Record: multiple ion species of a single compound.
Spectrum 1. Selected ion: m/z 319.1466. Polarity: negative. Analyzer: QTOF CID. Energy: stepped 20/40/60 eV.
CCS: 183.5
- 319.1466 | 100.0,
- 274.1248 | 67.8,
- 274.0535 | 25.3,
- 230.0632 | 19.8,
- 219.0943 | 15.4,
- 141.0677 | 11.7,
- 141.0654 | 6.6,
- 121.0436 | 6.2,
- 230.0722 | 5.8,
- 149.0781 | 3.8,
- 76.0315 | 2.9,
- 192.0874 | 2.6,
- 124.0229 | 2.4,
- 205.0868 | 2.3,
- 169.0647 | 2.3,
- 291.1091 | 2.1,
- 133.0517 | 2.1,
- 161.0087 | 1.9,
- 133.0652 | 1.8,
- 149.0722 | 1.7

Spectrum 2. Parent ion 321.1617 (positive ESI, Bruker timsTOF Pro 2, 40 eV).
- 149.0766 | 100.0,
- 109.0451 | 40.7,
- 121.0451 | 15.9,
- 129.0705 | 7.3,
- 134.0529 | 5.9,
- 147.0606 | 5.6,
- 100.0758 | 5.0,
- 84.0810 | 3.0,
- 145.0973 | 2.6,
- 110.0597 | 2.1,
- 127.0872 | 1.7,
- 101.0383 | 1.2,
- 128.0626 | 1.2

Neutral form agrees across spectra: 320.1539 from 319.1466 as [M-H]-; 320.1544 from 321.1617 as [M+H]+.
Formula	C17H21FN2O3
Fragments	from the [M-H]- precursor, 274.1248 C16H17FNO2-, 219.0943 C12H12FN2O-, 149.0781 C10H10F-, 141.0654 C6H9N2O2-
Smiles	NC(=O)C1(O)CCCN(C(=O)C2(c3cccc(F)c3)CCC2)C1
